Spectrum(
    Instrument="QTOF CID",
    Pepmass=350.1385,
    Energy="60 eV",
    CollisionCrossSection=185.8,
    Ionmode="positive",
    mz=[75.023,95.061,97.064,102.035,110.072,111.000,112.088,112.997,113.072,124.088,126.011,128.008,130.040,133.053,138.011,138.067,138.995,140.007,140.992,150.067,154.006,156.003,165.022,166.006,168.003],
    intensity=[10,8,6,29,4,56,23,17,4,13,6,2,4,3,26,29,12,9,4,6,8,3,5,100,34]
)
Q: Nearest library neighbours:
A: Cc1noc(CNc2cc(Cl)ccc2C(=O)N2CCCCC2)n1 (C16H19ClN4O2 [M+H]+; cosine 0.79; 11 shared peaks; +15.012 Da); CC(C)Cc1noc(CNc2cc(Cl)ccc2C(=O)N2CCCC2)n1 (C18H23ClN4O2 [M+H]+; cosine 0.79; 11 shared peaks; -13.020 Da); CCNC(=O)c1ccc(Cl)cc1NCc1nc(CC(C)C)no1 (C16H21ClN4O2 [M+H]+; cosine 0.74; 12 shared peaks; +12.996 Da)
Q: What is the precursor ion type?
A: [M+H]+
Q: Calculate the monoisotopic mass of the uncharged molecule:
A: 349.1306
Q: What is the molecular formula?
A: C16H20ClN5O2
Q: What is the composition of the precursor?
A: C16H21ClN5O2+
Q: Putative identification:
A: 5-chloro-2-({[(1,3-dimethyl-1H-pyrazol-5-yl)carbamoyl]methyl}amino)-N-ethylbenzamide
Q: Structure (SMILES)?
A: CCNC(=O)c1cc(Cl)ccc1NCC(=O)Nc1cc(C)nn1C
